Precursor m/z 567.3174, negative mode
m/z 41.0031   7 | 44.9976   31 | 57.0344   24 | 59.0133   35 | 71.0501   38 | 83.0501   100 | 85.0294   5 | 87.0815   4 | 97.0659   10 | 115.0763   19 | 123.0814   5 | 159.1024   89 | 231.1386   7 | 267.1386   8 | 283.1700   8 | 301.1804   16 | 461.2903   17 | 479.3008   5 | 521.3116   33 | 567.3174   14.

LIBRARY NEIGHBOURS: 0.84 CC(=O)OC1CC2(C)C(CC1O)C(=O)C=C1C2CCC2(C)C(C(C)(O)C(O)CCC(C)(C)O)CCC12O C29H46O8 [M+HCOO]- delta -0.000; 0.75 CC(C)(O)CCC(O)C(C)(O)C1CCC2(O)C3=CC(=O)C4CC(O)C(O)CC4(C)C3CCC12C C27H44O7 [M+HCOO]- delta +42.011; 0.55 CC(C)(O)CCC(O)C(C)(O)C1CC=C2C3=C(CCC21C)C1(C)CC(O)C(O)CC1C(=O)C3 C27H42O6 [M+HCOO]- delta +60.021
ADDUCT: [M+HCOO]-
FORMULA: C29H46O8
FRAGMENTS: 521.3116 C29H45O8-; 159.1024 C8H15O3-; 115.0763 C6H11O2-; 83.0501 C5H7O-; 71.0501 C4H7O-; 59.0133 C2H3O2-; 57.0344 C3H5O-; 44.9976 CHO2-
NEUTRAL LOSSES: CH2O2 (formic acid from the adduct) to 521.3116
SMILES: CC(=O)OC1CC2C(=O)C=C3C(CCC4(C)C(C(C)(O)C(O)CCC(C)(C)O)CCC34O)C2(C)CC1O
NAME: 3-O-Acetyl-20-hydroxyecdysone
INSTRUMENT: Orbitrap ID-X, MSn scans merged into one pseudo-MS2
COLLISION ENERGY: stepped or merged NCE 20/30/40/60
